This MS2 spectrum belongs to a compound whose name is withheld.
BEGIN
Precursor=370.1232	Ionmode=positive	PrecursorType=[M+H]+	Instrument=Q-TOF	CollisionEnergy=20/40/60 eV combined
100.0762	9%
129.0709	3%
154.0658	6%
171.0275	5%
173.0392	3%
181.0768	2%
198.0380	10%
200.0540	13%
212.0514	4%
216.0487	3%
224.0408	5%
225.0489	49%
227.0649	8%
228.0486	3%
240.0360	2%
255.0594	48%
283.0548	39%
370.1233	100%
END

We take [M+H]+, so the intact neutral weighs 370.1232 - 1.0073 = 369.1159 Da.
Neutral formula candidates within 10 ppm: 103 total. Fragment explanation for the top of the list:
C15H18F2N5O2P -1.9 ppm, 80%
C10H21FN7O3PS +3.0 ppm, 97%
C9H17F6N7S -3.0 ppm, 77%
C19H19N3O3S +3.3 ppm, 98%
C17H16FN7S -3.4 ppm, 82%
Coverage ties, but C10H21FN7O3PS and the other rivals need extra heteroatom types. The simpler C19H19N3O3S is right (+3.3 ppm; RDBE 12).
Taking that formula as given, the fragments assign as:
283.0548 C15H11N2O2S+, loss of morpholine (C4H9NO)
255.0594 C14H11N2OS+, loss of C5H9NO2
227.0649 C13H11N2S+, loss of C6H9NO3
225.0489 C13H9N2S+, loss of C6H11NO3
100.0762 C5H10NO+, loss of C14H10N2O2S; methylene-morpholinium
Identified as Cc1ccc(-c2csc3ncnc(OCC(=O)N4CCOCC4)c23)cc1 (molecular formula C19H19N3O3S).
